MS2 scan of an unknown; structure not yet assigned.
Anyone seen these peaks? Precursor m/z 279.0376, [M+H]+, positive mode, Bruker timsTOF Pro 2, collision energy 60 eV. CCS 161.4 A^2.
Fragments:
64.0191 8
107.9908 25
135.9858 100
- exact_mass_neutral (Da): 278.0296
- Parent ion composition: C11H11N4OS2+
- Annotated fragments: 135.9858 C6H2NOS+; 107.9908 C5H2NS+
- State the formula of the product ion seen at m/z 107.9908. C5H2NS+
- Which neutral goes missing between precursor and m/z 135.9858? C5H9N3S
- What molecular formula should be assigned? C11H10N4OS2
- Determine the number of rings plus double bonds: 9
- Anyone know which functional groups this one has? amide, nitrile, thiophene
- Compound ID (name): 3-cyano-N-(5-propyl-1,3,4-thiadiazol-2-yl)thiophene-2-carboxamide
- Canonical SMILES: CCCc1nnc(NC(=O)c2sccc2C#N)s1
